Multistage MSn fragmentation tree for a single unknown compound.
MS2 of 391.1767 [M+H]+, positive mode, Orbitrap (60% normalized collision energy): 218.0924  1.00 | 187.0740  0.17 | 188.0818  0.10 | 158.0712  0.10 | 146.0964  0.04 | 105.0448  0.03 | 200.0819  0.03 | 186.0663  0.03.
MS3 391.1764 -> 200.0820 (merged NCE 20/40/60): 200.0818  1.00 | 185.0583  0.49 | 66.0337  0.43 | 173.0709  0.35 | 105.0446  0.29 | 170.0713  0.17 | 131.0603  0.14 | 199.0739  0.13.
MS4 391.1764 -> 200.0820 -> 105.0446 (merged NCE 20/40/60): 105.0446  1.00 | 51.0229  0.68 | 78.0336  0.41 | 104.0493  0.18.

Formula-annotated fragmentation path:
C22H23N4O3+ -(C11H13NO2)-> C11H10N3O+ -(C5H5NO)-> C6H5N2+
Formula	C22H22N4O3
Smiles	COCc1cc(=O)n(CC(=O)Nc2ccc3c(c2)CCC3)c(-c2ccncc2)n1
